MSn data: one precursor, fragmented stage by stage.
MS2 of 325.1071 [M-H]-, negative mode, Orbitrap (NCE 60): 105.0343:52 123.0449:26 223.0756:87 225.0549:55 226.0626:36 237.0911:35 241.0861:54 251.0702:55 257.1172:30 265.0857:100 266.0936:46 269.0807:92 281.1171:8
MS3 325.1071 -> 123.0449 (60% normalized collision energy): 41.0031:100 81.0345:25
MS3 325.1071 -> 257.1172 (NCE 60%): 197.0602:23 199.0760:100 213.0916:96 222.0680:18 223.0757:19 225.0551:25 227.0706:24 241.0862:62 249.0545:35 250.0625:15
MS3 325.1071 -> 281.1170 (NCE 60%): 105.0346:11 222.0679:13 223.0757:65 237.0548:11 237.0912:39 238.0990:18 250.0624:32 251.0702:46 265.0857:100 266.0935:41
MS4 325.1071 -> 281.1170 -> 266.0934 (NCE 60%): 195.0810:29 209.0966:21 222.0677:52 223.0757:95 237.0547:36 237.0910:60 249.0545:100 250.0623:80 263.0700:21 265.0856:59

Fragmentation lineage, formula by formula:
C19H17O5- -(C12H10O3)-> C7H7O2-
C19H17O5- -(C3O2)-> C16H17O3-
C19H17O5- -(CO2)-> C18H17O3- -(CH3)-> C17H14O3-
FORMULA: C19H18O5
NP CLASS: Polyketides > Aromatic polyketides > Depsidones
NAME: Unguinol
SMILES: CC=C(C)c1cc(O)c(C)c2c1Oc1cc(O)cc(C)c1C(=O)O2
MAIN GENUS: Aspergillus
